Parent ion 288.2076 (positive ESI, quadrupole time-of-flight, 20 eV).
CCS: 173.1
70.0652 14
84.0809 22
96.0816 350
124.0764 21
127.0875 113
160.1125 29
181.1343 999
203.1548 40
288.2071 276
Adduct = [M+H]+
Neutral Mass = 287.1998
Formula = C17H25N3O
Diagnostic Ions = 84.0809 = tetrahydropyridinium (piperidine type)
Groups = amide; tertiary amine; aniline nitrogen; benzene ring; piperidine
Smiles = C=CCNC(=O)CN1CCC(Nc2ccc(C)cc2)CC1
